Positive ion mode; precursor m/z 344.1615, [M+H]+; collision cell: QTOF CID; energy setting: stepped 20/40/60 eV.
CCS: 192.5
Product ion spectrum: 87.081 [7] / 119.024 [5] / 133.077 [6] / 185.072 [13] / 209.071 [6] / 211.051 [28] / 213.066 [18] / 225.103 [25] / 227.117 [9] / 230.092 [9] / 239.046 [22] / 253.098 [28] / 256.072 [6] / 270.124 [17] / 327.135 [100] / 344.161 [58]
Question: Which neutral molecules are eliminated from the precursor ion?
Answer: H3N (ammonia) to 327.135
Question: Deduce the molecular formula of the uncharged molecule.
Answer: C18H21N3O4
Question: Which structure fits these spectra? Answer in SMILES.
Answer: CCOC(CC)C(=O)Nc1ccc(Oc2cccc(C(N)=O)c2)nc1
